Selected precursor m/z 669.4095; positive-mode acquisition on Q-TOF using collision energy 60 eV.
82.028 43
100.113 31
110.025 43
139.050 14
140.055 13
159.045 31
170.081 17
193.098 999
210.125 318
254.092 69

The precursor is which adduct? [2M+H]+. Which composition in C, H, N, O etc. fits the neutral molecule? C17H26N4O3. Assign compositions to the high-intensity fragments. 210.125 C10H16N3O2+, 193.098 C10H13N2O2+, 110.025 C5H4NO2+, 100.113 C6H14N+, 82.028 C4H4NO+. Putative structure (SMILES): Cc1cc(C(=O)N2CCC(NC(=O)NC3CCCCC3)CC2)on1.
